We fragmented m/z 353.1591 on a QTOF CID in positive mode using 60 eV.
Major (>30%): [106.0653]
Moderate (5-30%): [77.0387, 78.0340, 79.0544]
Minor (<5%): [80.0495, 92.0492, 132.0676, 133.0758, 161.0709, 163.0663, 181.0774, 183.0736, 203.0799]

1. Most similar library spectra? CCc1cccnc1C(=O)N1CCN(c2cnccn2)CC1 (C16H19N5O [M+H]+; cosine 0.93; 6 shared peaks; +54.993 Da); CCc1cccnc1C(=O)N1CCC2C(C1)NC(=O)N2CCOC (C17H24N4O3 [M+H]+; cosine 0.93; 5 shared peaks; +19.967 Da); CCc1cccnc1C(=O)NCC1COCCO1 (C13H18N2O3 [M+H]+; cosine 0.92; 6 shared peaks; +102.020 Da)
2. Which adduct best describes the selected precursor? [M+H]+
3. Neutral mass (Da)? 352.1511
4. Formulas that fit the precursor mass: C17H19F3N4O (+2.1 ppm), C9H23F3N6O3S (+3.9 ppm), C19H20N4O3 (-4.9 ppm), C8H23ClF2N8O3 (-8.9 ppm); 59 CHNOPSFCl formulas within 10 ppm
5. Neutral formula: C17H19F3N4O
6. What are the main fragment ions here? 106.0653 C7H8N+; 78.0340 C5H4N+; 77.0387 C6H5+
7. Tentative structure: CCc1cccnc1C(=O)N1CCCC(c2ncc(C(F)(F)F)[nH]2)C1
